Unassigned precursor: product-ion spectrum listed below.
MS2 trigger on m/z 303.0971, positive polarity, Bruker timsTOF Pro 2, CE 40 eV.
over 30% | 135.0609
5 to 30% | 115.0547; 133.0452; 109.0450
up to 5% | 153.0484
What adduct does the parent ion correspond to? [M+H]+. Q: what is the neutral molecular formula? C16H15FN2OS. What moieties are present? amide, benzene ring, thiazole, aryl fluoride. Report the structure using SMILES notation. O=C(Nc1nc(C2CC2)cs1)C1(c2ccc(F)cc2)CC1. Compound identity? N-(4-cyclopropyl-1,3-thiazol-2-yl)-1-(4-fluorophenyl)cyclopropane-1-carboxamide.
